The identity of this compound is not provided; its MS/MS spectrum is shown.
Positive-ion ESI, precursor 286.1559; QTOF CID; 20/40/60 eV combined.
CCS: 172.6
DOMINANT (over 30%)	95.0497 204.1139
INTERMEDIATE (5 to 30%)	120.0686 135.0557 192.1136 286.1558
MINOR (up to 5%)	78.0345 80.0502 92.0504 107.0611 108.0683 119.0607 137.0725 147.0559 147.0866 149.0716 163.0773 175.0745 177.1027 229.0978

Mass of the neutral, [M+H]+ basis: 286.1559 - 1.0073 = 285.1486 Da
Entry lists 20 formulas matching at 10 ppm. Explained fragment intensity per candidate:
C7H21FN7O2P +2.8 ppm, 59%
C16H19N3O2 +3.1 ppm, 98%
C11H20ClN7 +6.1 ppm, 68%
C9H16FN9O +8.6 ppm, 98%
Candidate C16H19N3O2 preferred (+3.1 ppm, RDBE 9); candidates such as C9H16FN9O achieve the same coverage only with more heteroatom kinds.
Observed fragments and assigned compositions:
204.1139 C11H14N3O+, loss of C5H6O
192.1136 C10H14N3O+, loss of C6H6O
135.0557 C7H7N2O+, loss of C9H13NO
120.0686 C7H8N2+, loss of C9H12NO2
95.0497 C6H7O+, loss of C10H13N3O
Bond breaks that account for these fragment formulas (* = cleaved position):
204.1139 *CN(C)c1ccc(C(=O)NC2CC2)cn1
192.1136 *N(C)c1ccc(C(=O)NC2CC2)cn1
135.0557 *C(=O)c1ccc(N(*)C)nc1
120.0686 *CN(C)c1ccc(*)cn1
Structure: C1CC1NC(=O)c1ccc(N(C)Cc2ccoc2C)nc1 (C16H19N3O2).
